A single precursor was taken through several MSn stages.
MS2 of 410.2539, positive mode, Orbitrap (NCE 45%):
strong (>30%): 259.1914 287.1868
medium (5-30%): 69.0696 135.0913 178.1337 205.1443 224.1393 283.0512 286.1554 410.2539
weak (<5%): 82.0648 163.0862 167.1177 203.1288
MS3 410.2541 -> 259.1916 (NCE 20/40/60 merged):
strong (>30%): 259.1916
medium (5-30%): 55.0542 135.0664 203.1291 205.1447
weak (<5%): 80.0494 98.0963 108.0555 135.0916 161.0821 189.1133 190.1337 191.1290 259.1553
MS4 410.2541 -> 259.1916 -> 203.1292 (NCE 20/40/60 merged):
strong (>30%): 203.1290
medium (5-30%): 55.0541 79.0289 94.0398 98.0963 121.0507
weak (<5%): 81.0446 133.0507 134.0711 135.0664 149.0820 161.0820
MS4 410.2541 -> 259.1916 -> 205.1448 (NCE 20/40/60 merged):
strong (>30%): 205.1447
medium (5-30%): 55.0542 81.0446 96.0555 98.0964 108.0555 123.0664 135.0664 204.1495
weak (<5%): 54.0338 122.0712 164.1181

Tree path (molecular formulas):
C23H32N5O2+ -(C8H9NO2)-> C15H23N4+ -(C4H8)-> C11H15N4+
C23H32N5O2+ -(C8H9NO2)-> C15H23N4+ -(C4H6)-> C11H17N4+
1. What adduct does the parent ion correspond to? [M+H]+
2. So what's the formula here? C23H31N5O2
3. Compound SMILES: N1(c2cnc(N3CCCCCC3)nc2)CCC(C(=O)Nc2ccccc2OC)CC1
4. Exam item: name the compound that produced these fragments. 1-[2-(AZEPAN-1-YL)PYRIMIDIN-5-YL]-N-(2-METHOXYPHENYL)PIPERIDINE-4-CARBOXAMIDE
